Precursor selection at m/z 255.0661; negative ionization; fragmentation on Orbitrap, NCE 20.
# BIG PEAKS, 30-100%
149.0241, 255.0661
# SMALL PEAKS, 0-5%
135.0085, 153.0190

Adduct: [M-H]-
Formula: C15H12O4
Precursor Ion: C15H11O4-
Fragments: 149.0241 C8H5O3-
Class: Phenylpropanoids and polyketides > Isoflavonoids > Isoflavans
Smiles: O=C1c2ccc(O)cc2OCC1c1ccc(O)cc1
Name: s-dihydrodaidzein
Reported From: Pericopsis mooniana, Glycyrrhiza uralensis
